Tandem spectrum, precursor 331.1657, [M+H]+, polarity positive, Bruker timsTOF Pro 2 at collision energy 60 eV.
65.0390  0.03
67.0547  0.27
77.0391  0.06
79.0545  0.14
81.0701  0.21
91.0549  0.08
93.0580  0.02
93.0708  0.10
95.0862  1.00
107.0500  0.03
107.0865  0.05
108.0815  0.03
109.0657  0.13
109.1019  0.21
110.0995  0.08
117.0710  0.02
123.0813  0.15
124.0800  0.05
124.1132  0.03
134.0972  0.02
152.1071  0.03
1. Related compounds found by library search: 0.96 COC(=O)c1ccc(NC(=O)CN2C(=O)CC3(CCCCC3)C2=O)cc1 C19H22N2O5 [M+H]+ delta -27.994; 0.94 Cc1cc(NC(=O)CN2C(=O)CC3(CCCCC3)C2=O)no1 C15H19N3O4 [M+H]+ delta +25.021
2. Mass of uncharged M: 330.1580
3. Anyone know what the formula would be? C18H22N2O4
4. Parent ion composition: C18H23N2O4+
5. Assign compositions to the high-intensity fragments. 123.0813 C8H11O+; 109.1019 C8H13+; 95.0862 C7H11+; 81.0701 C6H9+; 67.0547 C5H7+
6. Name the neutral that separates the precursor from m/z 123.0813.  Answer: C10H12N2O3
7. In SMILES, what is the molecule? COc1cccc(NC(=O)CN2C(=O)CC3(CCCCC3)C2=O)c1
